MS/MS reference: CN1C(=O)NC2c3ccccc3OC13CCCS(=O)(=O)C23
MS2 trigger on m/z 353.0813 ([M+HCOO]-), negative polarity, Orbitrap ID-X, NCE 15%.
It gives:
44.998 999
243.114 23
264.070 99
307.076 293
